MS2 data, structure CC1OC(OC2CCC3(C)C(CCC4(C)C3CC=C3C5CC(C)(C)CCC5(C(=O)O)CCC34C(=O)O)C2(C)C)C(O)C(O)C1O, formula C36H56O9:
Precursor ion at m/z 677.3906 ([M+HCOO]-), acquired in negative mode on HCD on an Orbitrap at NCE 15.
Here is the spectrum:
     peak       m/z    height annotation
        1  327.2137         9
        2  587.3929       100 C35H55O7-
        3  631.3834        27 C36H55O9-
